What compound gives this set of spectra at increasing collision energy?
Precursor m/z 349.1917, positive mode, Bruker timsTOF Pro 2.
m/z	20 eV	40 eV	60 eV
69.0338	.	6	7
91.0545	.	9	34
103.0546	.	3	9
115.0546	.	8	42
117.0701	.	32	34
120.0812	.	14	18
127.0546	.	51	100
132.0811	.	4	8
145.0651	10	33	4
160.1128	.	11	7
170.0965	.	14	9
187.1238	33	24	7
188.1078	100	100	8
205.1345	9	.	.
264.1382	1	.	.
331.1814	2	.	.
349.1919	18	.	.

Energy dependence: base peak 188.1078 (C12H14NO+) at low CE -> 127.0546 (C10H7+) at high CE.
{"adduct": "[M+H]+", "fragments": "188.1078 C12H14NO+; 187.1238 C12H15N2+; 170.0965 C12H12N+; 160.1128 C11H14N+; 145.0651 C10H9O+; 127.0546 C10H7+; 120.0812 C8H10N+; 117.0701 C9H9+", "formula": "C22H24N2O2", "name": "N-[2-(2-oxopyrrolidin-1-yl)-1-phenylethyl]-2-phenylcyclopropane-1-carboxamide", "smiles": "O=C(NC(CN1CCCC1=O)c1ccccc1)C1CC1c1ccccc1"}
